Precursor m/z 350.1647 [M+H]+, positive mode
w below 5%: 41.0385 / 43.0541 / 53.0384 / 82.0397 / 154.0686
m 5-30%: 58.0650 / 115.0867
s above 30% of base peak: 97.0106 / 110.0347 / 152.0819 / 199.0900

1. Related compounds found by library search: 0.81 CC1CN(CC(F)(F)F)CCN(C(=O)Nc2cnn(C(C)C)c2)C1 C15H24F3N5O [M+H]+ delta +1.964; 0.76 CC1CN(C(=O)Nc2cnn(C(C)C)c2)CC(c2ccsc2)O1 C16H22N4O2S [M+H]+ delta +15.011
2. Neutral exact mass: 349.1572
3. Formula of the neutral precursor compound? C16H23N5O2S
4. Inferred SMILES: N(Cc1cccs1)C(=O)C(CC)NC(=O)Nc1ccnn1CCC
5. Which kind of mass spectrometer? Orbitrap ID-X
6. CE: NCE 15/20/60 merged
